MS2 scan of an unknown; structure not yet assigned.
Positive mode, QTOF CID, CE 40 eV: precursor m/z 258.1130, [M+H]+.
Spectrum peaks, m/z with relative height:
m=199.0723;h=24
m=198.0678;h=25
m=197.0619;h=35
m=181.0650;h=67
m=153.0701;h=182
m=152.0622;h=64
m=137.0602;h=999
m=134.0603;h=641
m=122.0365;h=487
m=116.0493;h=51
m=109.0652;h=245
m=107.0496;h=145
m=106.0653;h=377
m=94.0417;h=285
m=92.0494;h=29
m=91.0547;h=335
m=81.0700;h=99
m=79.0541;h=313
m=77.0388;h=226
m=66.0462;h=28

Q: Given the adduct [M+H]+, what is the neutral mass? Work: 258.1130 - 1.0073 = 257.1057 Da.
Accurate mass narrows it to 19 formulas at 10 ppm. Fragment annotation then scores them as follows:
C15H15NO3 +2.1 ppm, 99%
C10H16ClN5O +5.4 ppm, 92%
C9H16N5O2P +6.1 ppm, 99%
C8H12FN7O2 +8.1 ppm, 99%
Tied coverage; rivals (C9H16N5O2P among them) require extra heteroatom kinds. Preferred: C15H15NO3, +2.1 ppm, RDBE 9.
MS2 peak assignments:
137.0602 C8H9O2+, loss of C7H7NO
134.0603 C8H8NO+, loss of C7H8O2
122.0365 C7H6O2+, loss of C8H10NO
106.0653 C7H8N+, loss of C8H8O3
94.0417 C6H6O+, loss of C9H10NO2
91.0547 C7H7+, loss of C8H9NO3; benzyl/tropylium
79.0541 C6H7+, loss of C9H9NO3
Substructure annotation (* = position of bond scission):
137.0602 *COc1ccccc1OC
134.0603 *Cc1cccc(C(N)=O)c1
122.0365 *Oc1ccccc1OC
91.0547 *Cc1cccc(*)c1
ID: COc1ccccc1OCc1cccc(C(N)=O)c1  FORMULA: C15H15NO3
A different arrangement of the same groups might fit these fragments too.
